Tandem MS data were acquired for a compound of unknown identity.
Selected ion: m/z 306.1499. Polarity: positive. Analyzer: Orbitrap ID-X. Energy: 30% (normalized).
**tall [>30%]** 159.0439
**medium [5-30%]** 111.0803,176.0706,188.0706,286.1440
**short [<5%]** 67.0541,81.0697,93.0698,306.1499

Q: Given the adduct [M+H]+, what is the neutral mass? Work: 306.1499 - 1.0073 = 305.1426 Da.
Against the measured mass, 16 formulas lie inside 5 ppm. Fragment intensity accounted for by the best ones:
C17H20FNO3 -0.3 ppm, 100%
C12H21ClFN5O +2.5 ppm, 100%
C10H20FN7OS -2.6 ppm, 100%
C20H19NO2 +3.4 ppm, 90%
Tied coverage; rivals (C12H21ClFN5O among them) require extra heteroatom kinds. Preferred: C17H20FNO3, -0.3 ppm, RDBE 8.
The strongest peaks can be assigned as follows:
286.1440 C17H20NO3+, loss of hydrogen fluoride (FH)
188.0706 C11H10NO2+, loss of C6H11FO
176.0706 C10H10NO2+, loss of C7H11FO
159.0439 C10H7O2+, loss of C7H14FNO
111.0803 C7H11O+, loss of C10H10FNO2
93.0698 C7H9+, loss of C10H12FNO3
Conclusion: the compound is c1(C)cccc2oc(C(=O)NCC3(CF)CCOCC3)cc12, formula C17H20FNO3.
